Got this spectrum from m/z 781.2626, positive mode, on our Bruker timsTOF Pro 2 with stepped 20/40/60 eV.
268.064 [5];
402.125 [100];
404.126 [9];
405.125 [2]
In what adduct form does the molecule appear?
[2M+Na]+
Best-fit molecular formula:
C21H21N3O2S
